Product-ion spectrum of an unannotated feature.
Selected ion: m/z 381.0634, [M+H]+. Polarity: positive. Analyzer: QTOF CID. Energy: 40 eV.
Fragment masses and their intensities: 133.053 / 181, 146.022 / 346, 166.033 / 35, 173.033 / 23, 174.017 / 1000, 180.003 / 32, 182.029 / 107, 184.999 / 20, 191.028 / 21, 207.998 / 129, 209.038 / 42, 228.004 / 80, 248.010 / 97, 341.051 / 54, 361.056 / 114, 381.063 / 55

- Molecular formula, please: C16H11F3N4O2S
- Key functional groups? amide, methoxy, benzene ring, pyridine, trifluoromethyl
- Can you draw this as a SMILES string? COc1ccc(-c2nsc(NC(=O)c3cccnc3C(F)(F)F)n2)cc1
